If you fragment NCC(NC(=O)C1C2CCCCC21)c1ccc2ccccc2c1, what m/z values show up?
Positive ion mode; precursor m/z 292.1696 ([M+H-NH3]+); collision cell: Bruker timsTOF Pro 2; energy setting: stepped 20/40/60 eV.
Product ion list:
67.0547; 12
77.0388; 7
79.0546; 22
81.0337; 9
81.0701; 6
93.0703; 6
95.0863; 45
105.0708; 4
123.0813; 100
127.0545; 2
151.0543; 5
152.0626; 26
153.0699; 19
170.0974; 11
292.1698; 80
Ion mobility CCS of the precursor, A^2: 177.3
